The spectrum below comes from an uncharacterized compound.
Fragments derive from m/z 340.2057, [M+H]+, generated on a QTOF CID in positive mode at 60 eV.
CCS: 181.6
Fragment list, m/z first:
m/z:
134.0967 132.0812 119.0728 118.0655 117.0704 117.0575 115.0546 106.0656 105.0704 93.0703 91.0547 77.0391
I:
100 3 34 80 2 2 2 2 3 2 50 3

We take [M+H]+, so the intact neutral weighs 340.2057 - 1.0073 = 339.1984 Da.
Elemental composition C17H29N3O2S (+1.1 ppm, RDBE 5), picked from 26 formulas within 10 ppm.
The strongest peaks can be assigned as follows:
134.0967 C9H12N+, loss of C8H18N2O2S
119.0728 C8H9N+, loss of C9H21N2O2S
118.0655 C8H8N+, loss of C9H22N2O2S
91.0547 C7H7+, loss of C10H23N3O2S; benzyl/tropylium
77.0391 C6H5+, loss of C11H25N3O2S; phenyl
Structural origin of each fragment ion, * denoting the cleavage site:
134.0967 *Cc1ccccc1N(C)C
119.0728 *c1ccccc1N(C)C
118.0655 *c1ccccc1N(C)C
91.0547 *Cc1ccccc1*
Assigned: N-(1-{[2-(dimethylamino)phenyl]methyl}piperidin-4-yl)propane-1-sulfonamide / C17H29N3O2S / CCCS(=O)(=O)NC1CCN(Cc2ccccc2N(C)C)CC1
